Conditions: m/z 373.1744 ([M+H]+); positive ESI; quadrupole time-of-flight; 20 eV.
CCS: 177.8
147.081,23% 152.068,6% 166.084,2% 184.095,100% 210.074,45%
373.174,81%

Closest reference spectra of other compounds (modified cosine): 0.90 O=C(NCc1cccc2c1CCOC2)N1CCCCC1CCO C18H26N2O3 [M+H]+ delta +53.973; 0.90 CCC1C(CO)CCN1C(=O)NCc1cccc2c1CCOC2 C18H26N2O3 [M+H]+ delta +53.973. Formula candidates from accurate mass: C12H28N4O7S (-2.0 ppm), C18H23F3N2O3 (+2.8 ppm), C15H30ClFN2O3S (+5.8 ppm), C11H20F4N8O2 (+7.0 ppm), C17H31ClF2O2S (-8.1 ppm); 80 CHNOPSFCl formulas within 10 ppm. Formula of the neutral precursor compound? C18H23F3N2O3. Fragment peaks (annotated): 210.074 C8H11F3NO2+, 184.095 C7H13F3NO+, 152.068 C6H9F3N+, 147.081 C10H11O+. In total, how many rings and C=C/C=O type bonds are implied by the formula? 7. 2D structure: COC1(C(F)(F)F)CCN(C(=O)NC(C)C2COc3ccccc32)CC1.
